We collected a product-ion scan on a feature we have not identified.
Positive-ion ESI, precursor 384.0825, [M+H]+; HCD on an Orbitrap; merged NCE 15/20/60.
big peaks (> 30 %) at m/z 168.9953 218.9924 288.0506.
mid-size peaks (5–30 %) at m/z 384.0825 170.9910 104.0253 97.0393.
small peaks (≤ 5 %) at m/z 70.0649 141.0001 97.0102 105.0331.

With [M+H]+ as the ion type, we get M = 384.0825 - 1.0073 = 383.0752.
Mass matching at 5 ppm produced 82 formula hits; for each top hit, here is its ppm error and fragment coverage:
C16H15F2N3O4S +0.2 ppm, 100%
C13H20Cl2FN5OS +0.7 ppm, 100%
C11H13N9O5S -2.1 ppm, 100%
C12H14N7O6P +2.4 ppm, 99%
The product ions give C16H15F2N3O4S and C11H13N9O5S the same support; formula: C16H15F2N3O4S (+0.2 ppm, RDBE 10).
MS2 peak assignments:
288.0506 C12H12F2NO3S+, loss of C4H4N2O
218.9924 C8H5F2O3S+, loss of C8H11N3O
170.9910 C7H4FO2S+, loss of C9H12FN3O2
168.9953 C7H5O3S+, loss of C9H11F2N3O
97.0393 C4H5N2O+, loss of C12H11F2NO3S
Each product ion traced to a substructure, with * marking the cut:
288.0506 *C1CCN(C(=O)c2ccccc2S(=O)(=O)C(F)F)C1
218.9924 *C(=O)c1ccccc1S(=O)(=O)C(F)F
168.9953 *C(=O)c1ccccc1S(*)(=O)=O
97.0393 *Oc1cccnn1
Pretty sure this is n1cccc(OC2CCN(C(=O)c3ccccc3S(=O)(=O)C(F)F)C2)n1 - formula checks out as C16H15F2N3O4S.
